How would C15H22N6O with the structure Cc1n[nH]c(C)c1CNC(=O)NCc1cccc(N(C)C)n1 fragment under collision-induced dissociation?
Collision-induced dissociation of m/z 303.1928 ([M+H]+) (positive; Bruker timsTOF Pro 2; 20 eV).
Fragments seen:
195.1249 999 C9H15N4O+
178.0982 826 C9H12N3O+
152.1188 651 C8H14N3+
109.0765 512 C6H9N2+
303.1936 232 C15H23N6O+
207.1248 133 C10H15N4O+
135.0922 121 C8H11N2+
97.0767 49 C5H9N2+
